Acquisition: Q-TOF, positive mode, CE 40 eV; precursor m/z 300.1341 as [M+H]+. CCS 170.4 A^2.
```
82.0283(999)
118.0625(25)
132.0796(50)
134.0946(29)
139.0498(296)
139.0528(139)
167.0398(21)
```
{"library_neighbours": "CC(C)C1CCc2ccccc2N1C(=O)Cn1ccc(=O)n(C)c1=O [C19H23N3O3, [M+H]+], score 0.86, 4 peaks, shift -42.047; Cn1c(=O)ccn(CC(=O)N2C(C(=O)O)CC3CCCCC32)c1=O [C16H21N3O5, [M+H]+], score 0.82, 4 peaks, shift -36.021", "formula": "C16H17N3O3", "groups": "amide; benzene ring; pyrimidine", "smiles": "CC1Cc2ccccc2N1C(=O)Cn1ccc(=O)n(C)c1=O"}
